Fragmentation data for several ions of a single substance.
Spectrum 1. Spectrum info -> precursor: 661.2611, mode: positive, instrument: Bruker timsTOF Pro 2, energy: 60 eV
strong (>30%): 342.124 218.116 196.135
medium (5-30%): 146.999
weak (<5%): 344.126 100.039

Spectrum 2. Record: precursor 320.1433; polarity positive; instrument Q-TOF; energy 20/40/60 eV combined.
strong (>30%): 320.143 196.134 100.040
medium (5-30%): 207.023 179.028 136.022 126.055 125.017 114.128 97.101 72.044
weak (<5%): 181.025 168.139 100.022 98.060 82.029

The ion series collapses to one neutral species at 319.1359 from 661.2611 as [2M+Na]+; 319.1360 from 320.1433 as [M+H]+.
{"formula": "C16H21N3O2S", "fragments": "from the [2M+Na]+ precursor, 342.124 C16H21N3NaO2S+, 146.999 C5H4N2NaS+", "smiles": "CC1CCCC(C)N1C(=O)CCc1nc(-c2ccsc2)no1"}
